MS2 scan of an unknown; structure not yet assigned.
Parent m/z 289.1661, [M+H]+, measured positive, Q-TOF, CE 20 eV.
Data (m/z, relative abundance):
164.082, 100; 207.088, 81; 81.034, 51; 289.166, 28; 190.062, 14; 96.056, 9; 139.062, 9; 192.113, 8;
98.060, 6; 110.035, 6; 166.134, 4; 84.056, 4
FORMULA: C15H20N4O2
NAME: 1-(1-cyclohexyl-1H-pyrazol-5-yl)-3-[(furan-3-yl)methyl]urea
SMILES: O=C(NCc1ccoc1)Nc1ccnn1C1CCCCC1
